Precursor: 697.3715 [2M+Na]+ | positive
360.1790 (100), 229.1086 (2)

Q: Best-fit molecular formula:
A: C19H23N5O
Q: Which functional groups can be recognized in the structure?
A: amide, benzene ring, imidazole, pyrazole
Q: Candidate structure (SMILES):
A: Cc1cc(C(=O)NCc2nc3ccccc3n2C)nn1C(C)C1CC1
Q: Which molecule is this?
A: 1-(1-cyclopropylethyl)-5-methyl-N-[(1-methyl-1H-1,3-benzodiazol-2-yl)methyl]-1H-pyrazole-3-carboxamide
Q: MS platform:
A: Bruker timsTOF Pro 2
Q: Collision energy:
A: 60 eV
Q: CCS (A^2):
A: 271.9
